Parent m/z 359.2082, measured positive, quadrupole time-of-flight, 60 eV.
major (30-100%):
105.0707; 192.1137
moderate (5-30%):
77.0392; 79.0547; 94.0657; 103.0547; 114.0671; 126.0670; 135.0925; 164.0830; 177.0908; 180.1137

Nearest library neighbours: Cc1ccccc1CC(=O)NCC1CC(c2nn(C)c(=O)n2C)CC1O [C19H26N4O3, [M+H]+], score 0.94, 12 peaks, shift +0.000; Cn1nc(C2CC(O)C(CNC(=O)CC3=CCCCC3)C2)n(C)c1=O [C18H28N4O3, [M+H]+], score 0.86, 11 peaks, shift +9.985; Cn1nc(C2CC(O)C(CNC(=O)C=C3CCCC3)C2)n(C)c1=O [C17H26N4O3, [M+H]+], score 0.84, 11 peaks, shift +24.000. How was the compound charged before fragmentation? [M+H]+. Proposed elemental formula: C19H26N4O3. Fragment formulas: 192.1137 C10H14N3O+, 105.0707 C8H9+, 79.0547 C6H7+. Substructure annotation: amide; alcohol; benzene ring. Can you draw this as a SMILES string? Cc1cccc(CC(=O)NCC2CC(c3nn(C)c(=O)n3C)CC2O)c1.
